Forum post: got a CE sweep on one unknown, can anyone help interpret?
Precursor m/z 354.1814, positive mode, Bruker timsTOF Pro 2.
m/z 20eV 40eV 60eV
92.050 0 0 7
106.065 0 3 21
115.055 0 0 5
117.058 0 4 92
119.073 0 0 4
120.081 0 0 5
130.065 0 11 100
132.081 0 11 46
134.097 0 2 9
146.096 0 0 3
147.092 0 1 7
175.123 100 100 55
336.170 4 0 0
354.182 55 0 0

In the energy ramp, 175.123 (C11H15N2+) starts as the base peak and 130.065 (C9H8N+) ends as it.
Adduct: [M+H]+
Formula: C20H23N3O3
Smiles: CC(C(=O)NCc1ccc(C(=O)O)cc1)N1CCC(c2cccnc2)C1
